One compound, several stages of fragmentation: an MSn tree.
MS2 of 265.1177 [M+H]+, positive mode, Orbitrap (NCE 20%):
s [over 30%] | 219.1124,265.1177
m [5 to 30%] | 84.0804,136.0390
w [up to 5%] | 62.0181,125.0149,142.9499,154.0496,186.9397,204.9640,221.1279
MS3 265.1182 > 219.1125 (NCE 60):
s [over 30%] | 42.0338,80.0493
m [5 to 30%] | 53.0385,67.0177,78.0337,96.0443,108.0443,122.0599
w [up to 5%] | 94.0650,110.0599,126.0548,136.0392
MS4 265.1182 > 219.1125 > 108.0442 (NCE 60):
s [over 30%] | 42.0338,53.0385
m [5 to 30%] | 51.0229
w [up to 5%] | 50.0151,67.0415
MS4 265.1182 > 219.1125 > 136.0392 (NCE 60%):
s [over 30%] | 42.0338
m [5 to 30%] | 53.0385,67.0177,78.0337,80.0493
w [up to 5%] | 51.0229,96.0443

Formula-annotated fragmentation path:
C13H17N2O4+ -(CH2O2)-> C12H15N2O2+ -(C6H9NO)-> C6H6NO+
C13H17N2O4+ -(CH2O2)-> C12H15N2O2+ -(C5H9N)-> C7H6NO2+
1. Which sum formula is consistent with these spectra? C13H16N2O4
2. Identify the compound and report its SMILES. Cn1ccc(C(=O)N2CCCCC2C(=O)O)cc1=O
